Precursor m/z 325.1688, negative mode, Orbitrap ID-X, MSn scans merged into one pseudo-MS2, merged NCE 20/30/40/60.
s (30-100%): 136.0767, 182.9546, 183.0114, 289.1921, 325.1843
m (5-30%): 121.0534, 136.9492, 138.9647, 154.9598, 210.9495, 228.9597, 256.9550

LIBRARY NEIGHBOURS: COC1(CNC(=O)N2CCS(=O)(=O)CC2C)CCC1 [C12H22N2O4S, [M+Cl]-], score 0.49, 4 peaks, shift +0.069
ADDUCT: [M+Cl]-
NEUTRAL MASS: 290.1994
FORMULA: C17H26N2O2
FRAGMENTS: 289.1921 C17H25N2O2-, 136.0767 C8H10NO-
SMILES: CCc1ccc(O)c(NC(=O)CC(C)C2CCCNC2)c1
